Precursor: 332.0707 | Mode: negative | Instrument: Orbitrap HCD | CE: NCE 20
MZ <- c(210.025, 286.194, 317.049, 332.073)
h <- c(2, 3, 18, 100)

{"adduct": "[M-H]-", "neutral_mass": "333.0783", "precursor_ion": "C15H14N3O4S-", "formula": "C15H15N3O4S", "rdbe": "10", "groups": "lactam; methoxy; sulfonamide; benzene ring; pyridine", "smiles": "COc1ccc(NS(=O)(=O)c2ccc3c(c2)CC(=O)N3C)cn1"}
